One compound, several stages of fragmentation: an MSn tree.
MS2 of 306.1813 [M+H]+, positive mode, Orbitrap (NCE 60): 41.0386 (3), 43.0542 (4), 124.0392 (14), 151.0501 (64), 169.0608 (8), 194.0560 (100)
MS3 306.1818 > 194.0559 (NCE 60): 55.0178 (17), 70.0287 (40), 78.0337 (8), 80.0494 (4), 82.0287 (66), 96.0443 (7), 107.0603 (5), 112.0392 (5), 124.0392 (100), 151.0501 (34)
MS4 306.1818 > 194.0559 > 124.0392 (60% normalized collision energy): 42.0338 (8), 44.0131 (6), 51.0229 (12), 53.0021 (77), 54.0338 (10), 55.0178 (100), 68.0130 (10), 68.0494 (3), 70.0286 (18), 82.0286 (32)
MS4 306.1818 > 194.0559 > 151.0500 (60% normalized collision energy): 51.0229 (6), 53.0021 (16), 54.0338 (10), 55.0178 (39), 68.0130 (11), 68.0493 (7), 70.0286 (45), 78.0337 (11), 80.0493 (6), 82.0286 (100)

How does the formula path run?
C16H24N3O3+ -(C8H16)-> C8H8N3O3+ -(CHNO)-> C7H7N2O2+
FORMULA	C16H23N3O3
SMILES	CCCOc1ccnc2c1c(=O)n(CCC(C)C)c(=O)n2C
